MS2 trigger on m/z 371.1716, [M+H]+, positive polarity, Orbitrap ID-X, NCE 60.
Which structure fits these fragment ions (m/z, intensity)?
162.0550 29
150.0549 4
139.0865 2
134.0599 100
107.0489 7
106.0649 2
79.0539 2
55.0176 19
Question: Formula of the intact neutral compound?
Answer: C19H22N4O4
Question: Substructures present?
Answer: amide, lactam, benzene ring, piperidine
Question: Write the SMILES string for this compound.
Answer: c12ccccc1N(CCC(=O)N1CCCC(c3nc(C)no3)C1)C(=O)CO2
